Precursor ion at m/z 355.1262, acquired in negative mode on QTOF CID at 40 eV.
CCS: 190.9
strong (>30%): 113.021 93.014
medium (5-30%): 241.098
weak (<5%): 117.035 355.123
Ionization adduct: [M-H]-. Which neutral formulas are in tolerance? C13H26FN2O4PS (0.0 ppm), C20H18F2N2O2 (-0.4 ppm), C15H24N4O2S2 (-1.7 ppm), C14H24Cl2F2N4 (-3.2 ppm), C11H20N10S2 (+5.9 ppm); 80 CHNOPSFCl formulas within 10 ppm. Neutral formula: C20H18F2N2O2. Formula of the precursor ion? C20H17F2N2O2-. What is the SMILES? CC(C)(CNC(=O)c1cc(F)cc(F)c1)c1coc(-c2ccccc2)n1.
